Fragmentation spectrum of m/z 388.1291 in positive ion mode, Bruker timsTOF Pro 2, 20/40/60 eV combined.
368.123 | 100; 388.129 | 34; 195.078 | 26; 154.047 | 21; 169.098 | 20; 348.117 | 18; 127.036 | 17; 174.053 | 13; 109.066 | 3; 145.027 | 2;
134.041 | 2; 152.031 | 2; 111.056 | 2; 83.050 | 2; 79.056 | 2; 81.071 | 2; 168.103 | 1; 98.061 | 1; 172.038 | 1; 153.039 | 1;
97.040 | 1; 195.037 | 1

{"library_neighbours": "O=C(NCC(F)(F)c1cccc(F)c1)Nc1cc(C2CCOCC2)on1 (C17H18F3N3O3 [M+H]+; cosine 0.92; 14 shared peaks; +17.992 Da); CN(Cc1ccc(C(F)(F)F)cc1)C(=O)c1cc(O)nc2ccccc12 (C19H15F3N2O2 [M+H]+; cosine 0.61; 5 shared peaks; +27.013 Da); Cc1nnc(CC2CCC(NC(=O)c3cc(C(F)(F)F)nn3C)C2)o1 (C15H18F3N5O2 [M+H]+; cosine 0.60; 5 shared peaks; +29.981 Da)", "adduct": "[M+H]+", "candidate_formulas": "C10H17F4N9OS (+1.4 ppm), C17H17F4N3O3 (+3.1 ppm), C12H18FN9O3S (-4.9 ppm), C16H23FN3O3PS (+9.4 ppm); 124 CHNOPSFCl formulas within 10 ppm", "formula": "C17H17F4N3O3", "fragments": "368.123 C17H17F3N3O3+, 348.117 C17H16F2N3O3+, 195.078 C9H11N2O3+", "groups": "urea; benzene ring; aryl fluoride", "smiles": "c1(F)cc(F)cc(C(F)(F)CNC(=O)Nc2cc(C3CCOCC3)on2)c1"}
